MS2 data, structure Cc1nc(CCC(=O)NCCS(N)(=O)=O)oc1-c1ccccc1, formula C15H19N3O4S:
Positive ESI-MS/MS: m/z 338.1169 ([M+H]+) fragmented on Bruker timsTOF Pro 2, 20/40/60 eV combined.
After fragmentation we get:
Large [over 30%]: 103.0546 214.0866 [C13H12NO2+] 338.1172 [C15H20N3O4S+] 172.0762 [C11H10NO+] | Medium [5 to 30%]: 117.0703 77.0389 [C6H5+] | Small [up to 5%]: 144.0811 [C10H10N+] 186.0917 [C12H12NO+] 115.0546 320.1065 [C15H18N3O3S+] 213.1021 [C13H13N2O+]
